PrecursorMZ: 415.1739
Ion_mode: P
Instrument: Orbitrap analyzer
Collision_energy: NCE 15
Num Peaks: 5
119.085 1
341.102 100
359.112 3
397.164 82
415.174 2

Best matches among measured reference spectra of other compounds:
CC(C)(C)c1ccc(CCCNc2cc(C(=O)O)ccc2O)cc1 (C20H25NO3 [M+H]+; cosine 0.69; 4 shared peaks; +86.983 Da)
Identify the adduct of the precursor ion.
[M+H]+
Write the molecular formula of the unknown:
C23H26O7
What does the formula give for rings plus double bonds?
11
Compound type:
Organoheterocyclic compounds / Benzopyrans
Canonical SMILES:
CC(C)=CCc1c(O)cc2oc3cc(O)c(O)c(CCC(C)(C)O)c3c(=O)c2c1O
What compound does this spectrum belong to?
Garcinone C
Reported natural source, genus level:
Garcinia
